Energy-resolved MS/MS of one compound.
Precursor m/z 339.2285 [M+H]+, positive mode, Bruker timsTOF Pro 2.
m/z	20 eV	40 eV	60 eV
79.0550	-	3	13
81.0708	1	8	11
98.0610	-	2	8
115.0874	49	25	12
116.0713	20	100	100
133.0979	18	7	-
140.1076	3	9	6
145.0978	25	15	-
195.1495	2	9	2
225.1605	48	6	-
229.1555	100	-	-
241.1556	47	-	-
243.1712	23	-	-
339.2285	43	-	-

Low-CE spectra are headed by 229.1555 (C11H21N2O3+); high-CE spectra are headed by 116.0713 (C5H10NO2+).
{"fragments": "243.1712 C12H23N2O3+; 241.1556 C12H21N2O3+; 229.1555 C11H21N2O3+; 225.1605 C12H21N2O2+; 145.0978 C6H13N2O2+; 116.0713 C5H10NO2+; 115.0874 C5H11N2O+; 81.0708 C6H9+", "formula": "C18H30N2O4", "name": "2-methoxy-1-[10-(3-methylcyclobutanecarbonyl)-3-oxa-7,10-diazaspiro[5.6]dodecan-7-yl]ethan-1-one", "smiles": "COCC(=O)N1CCN(C(=O)C2CC(C)C2)CCC12CCOCC2"}
